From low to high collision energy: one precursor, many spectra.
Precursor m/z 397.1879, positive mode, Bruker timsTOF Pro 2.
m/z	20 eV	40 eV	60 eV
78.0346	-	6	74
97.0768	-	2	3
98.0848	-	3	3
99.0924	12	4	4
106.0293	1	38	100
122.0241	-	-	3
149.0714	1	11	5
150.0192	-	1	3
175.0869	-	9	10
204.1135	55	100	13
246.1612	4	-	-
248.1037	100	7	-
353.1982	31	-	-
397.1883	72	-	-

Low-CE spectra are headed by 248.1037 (C12H14N3O3+); high-CE spectra are headed by 106.0293 (C6H4NO+).
adduct	[M+H]+
fragments	353.1982 C20H25N4O2+, 248.1037 C12H14N3O3+, 204.1135 C11H14N3O+, 149.0714 C8H9N2O+, 106.0293 C6H4NO+, 99.0924 C5H11N2+, 78.0346 C5H4N+
formula	C21H24N4O4
smiles	CCc1ccccc1NC(=O)CN1CCN(C(=O)c2ccc(C(=O)O)nc2)CC1
